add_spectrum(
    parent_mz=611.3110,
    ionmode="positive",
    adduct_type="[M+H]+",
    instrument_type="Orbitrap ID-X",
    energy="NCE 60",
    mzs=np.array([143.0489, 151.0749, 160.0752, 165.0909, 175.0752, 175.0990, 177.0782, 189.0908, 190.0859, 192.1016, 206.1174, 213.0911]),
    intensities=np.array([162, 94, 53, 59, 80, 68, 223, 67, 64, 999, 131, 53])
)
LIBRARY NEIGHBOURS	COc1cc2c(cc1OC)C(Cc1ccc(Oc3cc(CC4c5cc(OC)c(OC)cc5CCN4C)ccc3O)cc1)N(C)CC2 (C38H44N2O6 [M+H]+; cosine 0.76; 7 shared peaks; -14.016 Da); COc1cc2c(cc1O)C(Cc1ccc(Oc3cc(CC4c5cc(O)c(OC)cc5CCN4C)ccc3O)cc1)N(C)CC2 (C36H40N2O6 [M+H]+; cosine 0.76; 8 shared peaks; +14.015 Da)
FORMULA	C37H42N2O6
FRAGMENTS	206.1174 C12H16NO2+; 192.1016 C11H14NO2+; 177.0782 C10H11NO2+; 151.0749 C9H11O2+; 143.0489 C10H7O+
GROUPS	phenol; methoxy; tertiary amine; benzene ring
SMILES	N1(C)CCc2cc(OC)c(O)cc2C1Cc1ccc(O)c(Oc2ccc(CC3c4cc(OC)c(OC)cc4CCN3C)cc2)c1
NAME	Daurisoline
REPORTED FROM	Menispermum dauricum, Huberantha nitidissima
